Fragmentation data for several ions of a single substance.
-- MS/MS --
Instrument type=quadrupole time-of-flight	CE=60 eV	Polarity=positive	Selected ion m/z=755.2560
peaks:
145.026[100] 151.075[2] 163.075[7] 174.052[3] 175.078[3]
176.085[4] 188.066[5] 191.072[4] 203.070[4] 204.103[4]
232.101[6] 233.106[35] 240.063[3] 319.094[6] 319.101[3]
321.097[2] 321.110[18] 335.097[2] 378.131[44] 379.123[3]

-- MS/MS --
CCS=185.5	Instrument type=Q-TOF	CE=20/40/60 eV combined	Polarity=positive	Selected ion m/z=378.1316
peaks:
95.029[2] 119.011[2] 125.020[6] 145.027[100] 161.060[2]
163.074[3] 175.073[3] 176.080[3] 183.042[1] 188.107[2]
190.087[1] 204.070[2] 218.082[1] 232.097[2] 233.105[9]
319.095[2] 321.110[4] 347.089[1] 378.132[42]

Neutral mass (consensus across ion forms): 377.1244 from 755.2560 as [2M+H]+, 377.1243 from 378.1316 as [M+H]+
formula	C20H18F3NO3
fragments	from the [2M+H]+ precursor, 378.131 C20H19F3NO3+; 203.070 C12H11O3+; 188.066 C9H9F3N+; 163.075 C10H11O2+; 145.026 C7H4F3+
smiles	CCc1cc2c(CN(C)Cc3cc(F)c(F)c(F)c3)cc(=O)oc2cc1O
